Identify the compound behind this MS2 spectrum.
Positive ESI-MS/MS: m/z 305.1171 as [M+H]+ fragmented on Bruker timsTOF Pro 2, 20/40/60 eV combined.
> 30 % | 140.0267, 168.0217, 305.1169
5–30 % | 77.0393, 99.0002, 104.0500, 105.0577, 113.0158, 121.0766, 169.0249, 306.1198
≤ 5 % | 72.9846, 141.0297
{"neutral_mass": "304.1091", "precursor_ion": "C15H18ClN4O+", "fragments": "168.0217 C8H7ClNO+, 140.0267 C7H7ClN+, 105.0577 C7H7N+", "diagnostic_ions": "77.0393 = phenyl", "formula": "C15H17ClN4O", "rdbe": "9", "groups": "amide; aniline nitrogen; benzene ring; pyrrolidine; pyrazole; aryl chloride", "smiles": "CNc1ccc(Cl)c(C(=O)N2CCCC2c2ccn[nH]2)c1"}
